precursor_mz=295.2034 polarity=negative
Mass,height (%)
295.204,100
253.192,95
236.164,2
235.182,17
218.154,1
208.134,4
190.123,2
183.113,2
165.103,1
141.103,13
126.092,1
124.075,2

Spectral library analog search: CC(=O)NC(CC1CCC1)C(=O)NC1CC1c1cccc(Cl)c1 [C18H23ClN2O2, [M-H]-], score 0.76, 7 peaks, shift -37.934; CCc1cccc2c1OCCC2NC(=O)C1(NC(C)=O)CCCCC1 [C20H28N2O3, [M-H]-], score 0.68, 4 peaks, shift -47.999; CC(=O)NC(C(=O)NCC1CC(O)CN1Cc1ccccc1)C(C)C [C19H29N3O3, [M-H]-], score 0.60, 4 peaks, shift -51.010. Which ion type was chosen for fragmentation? [M-H]-. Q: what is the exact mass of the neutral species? 296.2100. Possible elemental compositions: C9H28N8OS (0.0 ppm), C16H28N2O3 (+2.3 ppm), C14H30F2N2S (+3.0 ppm), C9H25FN8O2 (+7.5 ppm), C11H26F2N6O (-9.9 ppm); 11 CHNOPSFCl formulas within 10 ppm. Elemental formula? C16H28N2O3. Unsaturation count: 4. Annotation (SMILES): CC(=O)NC(CC1CCC1)C(=O)NC1CCC(CO)CC1. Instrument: Bruker timsTOF Pro 2. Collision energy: stepped 20/40/60 eV. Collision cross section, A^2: 180.8.
